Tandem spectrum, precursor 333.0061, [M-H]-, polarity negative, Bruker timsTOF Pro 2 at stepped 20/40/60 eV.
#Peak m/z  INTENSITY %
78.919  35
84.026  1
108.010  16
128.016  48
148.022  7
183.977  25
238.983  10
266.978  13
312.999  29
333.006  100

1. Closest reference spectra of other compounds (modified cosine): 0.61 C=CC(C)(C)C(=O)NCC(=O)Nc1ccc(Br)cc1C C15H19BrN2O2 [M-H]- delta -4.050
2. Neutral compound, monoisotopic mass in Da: 334.0128
3. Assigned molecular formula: C12H13BrF2N2O2
4. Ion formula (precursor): C12H12BrF2N2O2-
5. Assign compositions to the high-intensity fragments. 312.999 C12H11BrFN2O2-, 128.016 C5H3FNO2-, 78.919 Br-
6. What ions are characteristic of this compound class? 78.919 = bromide
7. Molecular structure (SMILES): Cc1cc(Br)ccc1NC(=O)CNC(=O)C(C)(F)F
